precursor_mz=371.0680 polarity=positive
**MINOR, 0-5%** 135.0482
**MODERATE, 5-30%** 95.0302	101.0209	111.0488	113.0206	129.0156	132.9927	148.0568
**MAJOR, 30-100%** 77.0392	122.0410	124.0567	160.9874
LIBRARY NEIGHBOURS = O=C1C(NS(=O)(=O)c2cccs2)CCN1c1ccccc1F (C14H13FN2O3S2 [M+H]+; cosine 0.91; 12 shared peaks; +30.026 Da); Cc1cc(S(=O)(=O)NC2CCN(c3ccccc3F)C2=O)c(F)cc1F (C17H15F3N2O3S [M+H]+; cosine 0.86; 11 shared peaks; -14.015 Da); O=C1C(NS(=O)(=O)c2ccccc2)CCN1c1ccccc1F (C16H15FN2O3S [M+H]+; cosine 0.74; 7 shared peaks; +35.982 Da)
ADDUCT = [M+H]+
FORMULA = C16H13F3N2O3S
NAME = 2,6-difluoro-N-[1-(2-fluorophenyl)-2-oxopyrrolidin-3-yl]benzene-1-sulfonamide
SMILES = O=C1C(NS(=O)(=O)c2c(F)cccc2F)CCN1c1ccccc1F
INSTRUMENT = Bruker timsTOF Pro 2
COLLISION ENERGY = 60 eV
CCS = 175.6
